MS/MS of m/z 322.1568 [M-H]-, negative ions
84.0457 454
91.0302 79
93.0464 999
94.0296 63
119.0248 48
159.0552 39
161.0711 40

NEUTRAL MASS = 323.1634
FORMULA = C19H21N3O2
FRAGMENTS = 93.0464 C5H5N2-, 91.0302 C5H3N2-, 84.0457 C4H6NO-
GROUPS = amide; benzene ring; pyridine
SMILES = O=C(NCc1cc(C)cc(C)c1)c1ccnc(NC(=O)C2CC2)c1
INSTRUMENT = Bruker timsTOF Pro 2
COLLISION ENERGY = 60 eV
CCS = 189.7
